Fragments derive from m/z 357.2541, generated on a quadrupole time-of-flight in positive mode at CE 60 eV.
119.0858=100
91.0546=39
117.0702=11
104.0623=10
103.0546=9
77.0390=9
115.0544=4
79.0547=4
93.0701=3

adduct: [M+H]+
neutral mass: 356.2464
formula: C22H32N2O2
fragments: 119.0858 C9H11+, 117.0702 C9H9+, 115.0544 C9H7+, 104.0623 C8H8+, 103.0546 C8H7+, 91.0546 C7H7+, 79.0547 C6H7+, 77.0390 C6H5+
groups: amide; methoxy; tertiary amine; benzene ring; pyrrolidine
smiles: COC1(CC(=O)N2CC3(CCN(Cc4cc(C)cc(C)c4)C3)C2)CCC1
